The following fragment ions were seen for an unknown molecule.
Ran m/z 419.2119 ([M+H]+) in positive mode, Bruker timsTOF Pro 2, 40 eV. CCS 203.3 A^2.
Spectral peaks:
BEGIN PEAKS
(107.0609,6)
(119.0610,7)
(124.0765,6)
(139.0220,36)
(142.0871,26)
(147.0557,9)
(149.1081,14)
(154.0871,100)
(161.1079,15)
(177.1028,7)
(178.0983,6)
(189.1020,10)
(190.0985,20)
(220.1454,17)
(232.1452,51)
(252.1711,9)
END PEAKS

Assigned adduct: [M+H]+. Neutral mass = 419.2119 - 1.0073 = 418.2046 Da.
Accurate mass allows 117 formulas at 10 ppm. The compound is C21H30N4O3S (+1.8 ppm, 9 rings plus double bonds).
Main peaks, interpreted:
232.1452 C13H18N3O+, loss of C8H13NO2S
220.1454 C12H18N3O+, loss of C9H13NO2S
190.0985 C10H12N3O+, loss of C11H19NO2S
189.1020 C11H13N2O+, loss of C10H18N2O2S
161.1079 C10H13N2+, loss of C11H18N2O3S
154.0871 C8H12NO2+, loss of C13H19N3OS
149.1081 C9H13N2+, loss of C12H18N2O3S
142.0871 C7H12NO2+, loss of C14H19N3OS
139.0220 C7H7OS+, loss of C14H24N4O2
Bond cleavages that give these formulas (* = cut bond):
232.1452 *CCN1C(=O)CC(C*)C1c1cnn(C(C)C)c1
190.0985 *C1CC(=O)N(*)C1c1cnn(C(C)C)c1
154.0871 *CC1CC(=O)N(CCOC)C1*
142.0871 *C1CC(=O)N(CCOC)C1*
Hence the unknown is c1nn(C(C)C)cc1C1C(CNC(=O)c2cc(C)sc2C)CC(=O)N1CCOC, corresponding to C21H30N4O3S.
